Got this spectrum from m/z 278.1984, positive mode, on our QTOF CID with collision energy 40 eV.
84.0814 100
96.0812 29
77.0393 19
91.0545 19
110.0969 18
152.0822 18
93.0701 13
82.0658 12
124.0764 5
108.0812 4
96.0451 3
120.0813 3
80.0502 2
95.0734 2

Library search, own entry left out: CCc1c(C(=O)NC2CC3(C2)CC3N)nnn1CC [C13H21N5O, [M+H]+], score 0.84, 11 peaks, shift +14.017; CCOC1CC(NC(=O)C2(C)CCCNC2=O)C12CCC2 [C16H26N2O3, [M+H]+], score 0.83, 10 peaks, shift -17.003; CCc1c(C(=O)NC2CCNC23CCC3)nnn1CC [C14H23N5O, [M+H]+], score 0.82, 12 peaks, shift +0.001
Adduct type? [M+H]+
Formulas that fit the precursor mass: C12H28N3O2P (-2.9 ppm), C14H23N5O (+3.1 ppm), C13H28ClN3O (-3.5 ppm), C13H27NO5 (+7.9 ppm), C11H27N5OS (-9.0 ppm); 7 CHNOPSFCl formulas within 10 ppm
Molecular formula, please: C14H23N5O
What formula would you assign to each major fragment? 96.0812 C6H10N+; 84.0814 C5H10N+; 77.0393 C6H5+
Canonical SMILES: CCc1c(C(=O)NC2CC(N)C23CCC3)nnn1CC
